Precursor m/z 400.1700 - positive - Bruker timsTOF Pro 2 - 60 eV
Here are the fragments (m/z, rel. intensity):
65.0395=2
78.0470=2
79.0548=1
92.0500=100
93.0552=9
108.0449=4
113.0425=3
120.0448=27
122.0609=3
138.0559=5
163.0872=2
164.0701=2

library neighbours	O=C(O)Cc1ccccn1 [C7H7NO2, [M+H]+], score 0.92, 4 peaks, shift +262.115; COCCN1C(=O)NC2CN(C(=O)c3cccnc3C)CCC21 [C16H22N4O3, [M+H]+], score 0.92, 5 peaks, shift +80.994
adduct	[M+H]+
candidate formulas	C21H25N3O3S (+2.7 ppm), C10H25ClF3N7O4 (+4.7 ppm), C20H24F3NO4 (-7.6 ppm), C11H20F3N9O4 (+9.2 ppm); 109 CHNOPSFCl formulas within 10 ppm
formula	C21H25N3O3S
precursor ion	C21H26N3O3S+
smiles	Cc1ccc(C(=O)N2CCOC3(CCS(=O)(=Nc4ccccc4)CC3)C2)cn1
